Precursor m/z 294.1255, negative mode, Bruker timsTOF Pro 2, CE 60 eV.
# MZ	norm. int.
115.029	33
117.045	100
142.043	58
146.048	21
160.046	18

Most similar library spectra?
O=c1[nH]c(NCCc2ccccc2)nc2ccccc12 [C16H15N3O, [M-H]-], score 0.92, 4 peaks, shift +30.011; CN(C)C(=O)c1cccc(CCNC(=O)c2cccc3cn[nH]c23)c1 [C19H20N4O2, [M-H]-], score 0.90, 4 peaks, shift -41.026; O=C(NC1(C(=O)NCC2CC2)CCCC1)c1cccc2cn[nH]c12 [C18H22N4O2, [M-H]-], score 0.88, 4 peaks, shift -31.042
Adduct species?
[M-H]-
Mass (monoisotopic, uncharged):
295.1321
Which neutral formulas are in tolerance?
C11H23Cl2N5 (-0.9 ppm), C17H17N3O2 (+2.4 ppm), C12H23FNO4P (-7.1 ppm), C14H21N3O2S (-9.1 ppm); 23 CHNOPSFCl formulas within 10 ppm
Write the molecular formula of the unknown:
C17H17N3O2
How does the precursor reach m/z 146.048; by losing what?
C9H10NO
Q: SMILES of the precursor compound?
c1cccc2c(=O)[nH]c(NCCc3ccc(OC)cc3)nc12
